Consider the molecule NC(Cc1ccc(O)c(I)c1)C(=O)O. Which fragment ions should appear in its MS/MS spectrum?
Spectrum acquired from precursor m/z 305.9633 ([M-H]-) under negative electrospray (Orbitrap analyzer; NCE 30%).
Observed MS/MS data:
# Large [over 30%]
126.9045
# Medium [5 to 30%]
134.0607
# Small [up to 5%]
218.9301 244.9450 305.9619 288.9359
